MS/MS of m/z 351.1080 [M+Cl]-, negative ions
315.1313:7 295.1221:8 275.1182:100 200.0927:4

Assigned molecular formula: C11H15F3N8
Interpreted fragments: 315.1313 C11H14F3N8-, 295.1221 C11H13F2N8-, 275.1182 C11H12FN8-
Propose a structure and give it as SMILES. FC(F)(F)Cn1nnnc1CN1CCCCC1c1nc[nH]n1
Which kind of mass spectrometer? Bruker timsTOF Pro 2
Collision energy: 20 eV
